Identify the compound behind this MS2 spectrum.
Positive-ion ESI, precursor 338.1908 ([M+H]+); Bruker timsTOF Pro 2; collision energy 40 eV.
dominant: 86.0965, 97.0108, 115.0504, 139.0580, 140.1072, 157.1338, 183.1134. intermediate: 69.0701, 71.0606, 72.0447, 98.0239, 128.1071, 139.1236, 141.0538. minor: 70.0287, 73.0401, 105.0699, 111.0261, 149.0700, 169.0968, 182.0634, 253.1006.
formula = C17H27N3O2S
smiles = CC(C)(CNC(=O)NCCC(=O)NC1CCCC1)c1cccs1
